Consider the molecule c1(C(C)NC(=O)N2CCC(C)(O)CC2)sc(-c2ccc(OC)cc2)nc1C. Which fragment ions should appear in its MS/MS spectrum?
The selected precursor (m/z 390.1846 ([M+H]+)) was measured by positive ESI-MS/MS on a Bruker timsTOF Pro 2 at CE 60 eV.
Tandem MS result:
134.0604 <26%>; 163.0457 <17%> C9H9NS+; 191.0406 <17%> C10H9NOS+; 205.0564 <27%> C11H11NOS+; 206.0634 <21%> C11H12NOS+; 217.0519 <16%>; 218.0633 <19%> C12H12NOS+; 231.0591 <40%> C12H11N2OS+; 232.0795 <100%> C13H14NOS+; 234.0783 <12%>; 260.0619 <19%> C13H12N2O2S+; 275.0853 <53%> C14H15N2O2S+
CCS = 203.6
